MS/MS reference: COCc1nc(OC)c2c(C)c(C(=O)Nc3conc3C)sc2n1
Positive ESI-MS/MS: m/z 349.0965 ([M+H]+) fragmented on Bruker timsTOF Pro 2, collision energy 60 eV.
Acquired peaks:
strong (>30%): 149.0181 163.0336 177.0128 191.0288
medium (5-30%): 119.0615 122.0072 136.0227 220.0313
CCS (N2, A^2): 184.4
